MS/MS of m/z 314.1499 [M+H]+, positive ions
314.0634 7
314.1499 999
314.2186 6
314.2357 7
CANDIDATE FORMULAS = C17H19N3O3 (-0.1 ppm), C10H19N9OS (-2.2 ppm), C13H23F3NO2P (+2.5 ppm); 17 CHNOPSFCl formulas within 5 ppm
FORMULA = C17H19N3O3
INSTRUMENT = Orbitrap ID-X
COLLISION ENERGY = NCE 20%
